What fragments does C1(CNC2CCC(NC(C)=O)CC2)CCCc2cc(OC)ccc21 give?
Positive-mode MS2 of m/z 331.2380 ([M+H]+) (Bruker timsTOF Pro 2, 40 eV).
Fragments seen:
-----
121.0659 = 49 (C8H9O+);
133.0656 = 22 (C9H9O+);
143.0868 = 21 (C11H11+);
146.0736 = 47 (C10H10O+);
147.0814 = 70 (C10H11O+);
160.0897 = 124 (C11H12O+);
175.1128 = 999 (C12H15O+)
-----
